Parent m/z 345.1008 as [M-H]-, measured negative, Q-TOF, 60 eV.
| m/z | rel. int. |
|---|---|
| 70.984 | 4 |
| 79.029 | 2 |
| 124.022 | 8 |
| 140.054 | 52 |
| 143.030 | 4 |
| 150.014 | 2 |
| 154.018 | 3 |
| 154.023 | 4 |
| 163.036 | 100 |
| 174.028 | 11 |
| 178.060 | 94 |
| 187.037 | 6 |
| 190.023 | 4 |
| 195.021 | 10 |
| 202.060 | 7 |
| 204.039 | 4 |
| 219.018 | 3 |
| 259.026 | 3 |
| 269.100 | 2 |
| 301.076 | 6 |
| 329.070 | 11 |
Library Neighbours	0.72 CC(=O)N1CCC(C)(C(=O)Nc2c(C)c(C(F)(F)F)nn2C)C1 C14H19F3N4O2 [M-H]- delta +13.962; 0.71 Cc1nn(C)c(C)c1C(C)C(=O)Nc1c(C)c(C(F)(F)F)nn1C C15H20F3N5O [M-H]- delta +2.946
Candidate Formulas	C14H17F3N4OS (+1.6 ppm), C13H22ClF3N2OS (-3.7 ppm), C16H24ClO4P (-5.8 ppm), C16H18ClF3N2O (+6.1 ppm), C14H14F4N4O2 (+8.1 ppm); 87 CHNOPSFCl formulas within 10 ppm
Formula	C14H17F3N4OS
Groups	amide; pyrazole; thiazole; trifluoromethyl
Smiles	c1(C(C)(C)C)nc(C(=O)Nc2c(C)c(C(F)(F)F)nn2C)cs1
